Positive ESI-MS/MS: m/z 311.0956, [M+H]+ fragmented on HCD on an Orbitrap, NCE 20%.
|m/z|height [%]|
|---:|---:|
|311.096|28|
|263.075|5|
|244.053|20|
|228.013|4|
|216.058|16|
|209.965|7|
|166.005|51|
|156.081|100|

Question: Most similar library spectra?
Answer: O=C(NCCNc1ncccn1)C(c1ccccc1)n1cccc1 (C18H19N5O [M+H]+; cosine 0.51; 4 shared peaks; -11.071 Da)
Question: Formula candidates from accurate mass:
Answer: C18H15ClN2O (+3.3 ppm), C10H19ClF4N2S (-3.3 ppm), C17H15N2O2P (+3.9 ppm); 28 CHNOPSFCl formulas within 5 ppm
Question: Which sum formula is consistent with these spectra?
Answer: C18H15ClN2O
Question: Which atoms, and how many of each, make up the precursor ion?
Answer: C18H16ClN2O+
Question: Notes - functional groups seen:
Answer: amide, benzene ring, aryl chloride
Question: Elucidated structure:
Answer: O=C(Nc1ccccc1Cl)C(c1ccccc1)n1cccc1
